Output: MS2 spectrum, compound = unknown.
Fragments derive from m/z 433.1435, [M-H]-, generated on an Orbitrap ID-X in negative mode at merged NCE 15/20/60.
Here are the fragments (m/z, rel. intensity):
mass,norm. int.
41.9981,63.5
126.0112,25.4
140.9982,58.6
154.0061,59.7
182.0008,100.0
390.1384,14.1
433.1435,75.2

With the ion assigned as [M-H]-, the free molecule has mass 433.1435 + 1.0073 = 434.1508.
Accurate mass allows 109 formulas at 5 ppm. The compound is C21H24ClFN4O3 (-3.0 ppm, 11 rings plus double bonds).
Assign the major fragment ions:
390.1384 C20H22ClFN3O2-, loss of isocyanic acid (CHNO)
41.9981 CNO-, loss of C20H23ClFN3O2; cyanate
Fragment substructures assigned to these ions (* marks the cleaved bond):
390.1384 *Nc1cc(Cl)ccc1OCC(=O)N1CCN(Cc2ccc(F)cc2)CC1C
Class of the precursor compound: Benzene and substituted derivatives / N-phenylureas
Pretty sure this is CC1CN(Cc2ccc(F)cc2)CCN1C(=O)COc1ccc(Cl)cc1NC(N)=O - formula checks out as C21H24ClFN4O3.
